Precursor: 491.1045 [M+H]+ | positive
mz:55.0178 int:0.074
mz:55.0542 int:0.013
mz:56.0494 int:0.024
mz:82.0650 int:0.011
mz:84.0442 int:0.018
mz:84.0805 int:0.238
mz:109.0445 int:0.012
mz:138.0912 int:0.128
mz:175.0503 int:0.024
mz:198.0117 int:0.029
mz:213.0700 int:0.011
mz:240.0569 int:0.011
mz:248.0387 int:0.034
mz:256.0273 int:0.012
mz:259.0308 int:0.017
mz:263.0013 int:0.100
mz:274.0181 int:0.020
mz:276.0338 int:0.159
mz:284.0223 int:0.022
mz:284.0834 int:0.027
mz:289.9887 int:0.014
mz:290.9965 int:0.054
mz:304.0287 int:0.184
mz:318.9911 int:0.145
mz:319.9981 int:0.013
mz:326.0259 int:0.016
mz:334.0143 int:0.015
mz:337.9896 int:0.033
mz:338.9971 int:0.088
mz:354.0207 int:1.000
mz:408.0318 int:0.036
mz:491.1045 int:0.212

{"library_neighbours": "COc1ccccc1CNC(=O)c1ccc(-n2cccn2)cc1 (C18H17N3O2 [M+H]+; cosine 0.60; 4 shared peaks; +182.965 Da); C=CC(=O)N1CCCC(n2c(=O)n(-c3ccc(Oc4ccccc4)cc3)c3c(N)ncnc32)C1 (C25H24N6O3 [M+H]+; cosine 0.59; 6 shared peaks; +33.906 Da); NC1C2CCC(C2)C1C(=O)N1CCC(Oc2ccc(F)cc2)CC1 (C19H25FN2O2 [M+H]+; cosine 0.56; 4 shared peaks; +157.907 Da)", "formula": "C23H21Cl2FN4O3", "class": "Organoheterocyclic compounds > Diazanaphthalenes > Benzodiazines", "smiles": "COc1cc2ncnc(Nc3ccc(Cl)c(Cl)c3F)c2cc1OC1CCN(C(=O)C=C)CC1", "name": "Poziotinib", "instrument": "Orbitrap ID-X, MSn scans merged into one pseudo-MS2", "collision_energy": "stepped or merged NCE 20/40/45/60"}
